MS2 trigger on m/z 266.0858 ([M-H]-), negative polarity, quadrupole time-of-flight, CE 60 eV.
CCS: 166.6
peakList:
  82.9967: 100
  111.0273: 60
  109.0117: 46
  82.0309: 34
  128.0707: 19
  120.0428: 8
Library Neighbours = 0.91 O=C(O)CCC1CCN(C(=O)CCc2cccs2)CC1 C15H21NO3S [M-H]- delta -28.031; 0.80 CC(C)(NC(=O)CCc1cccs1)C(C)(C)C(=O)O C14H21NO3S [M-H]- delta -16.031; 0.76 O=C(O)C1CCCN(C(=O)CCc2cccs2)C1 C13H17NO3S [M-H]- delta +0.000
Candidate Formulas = C13H17NO3S (+0.6 ppm), C10H18FNO4S (-3.7 ppm), C10H16ClF2N3O (-7.2 ppm); 19 CHNOPSFCl formulas within 10 ppm
Formula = C13H17NO3S
Precursor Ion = C13H16NO3S-
Fragments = 128.0707 C6H10NO2-; 111.0273 C6H7S-; 109.0117 C6H5S-; 82.9967 C4H3S-; 82.0309 C4H4NO-
Rdbe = 6
Smiles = C(Cc1cccs1)C(=O)N1CCC(C)(C(=O)O)C1
